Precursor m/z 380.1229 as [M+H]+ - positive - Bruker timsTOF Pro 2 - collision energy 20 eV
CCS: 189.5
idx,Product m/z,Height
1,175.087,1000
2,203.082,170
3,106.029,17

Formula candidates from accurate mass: C13H28ClFNO4PS (+1.9 ppm), C20H17N3O5 (-3.2 ppm), C18H16F3N3O3 (+3.3 ppm); 127 CHNOPSFCl formulas within 10 ppm. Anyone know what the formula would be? C18H16F3N3O3. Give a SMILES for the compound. O=C(Nc1ccc(OC(F)(F)F)cc1)C1CCCN1C(=O)c1ccccn1.
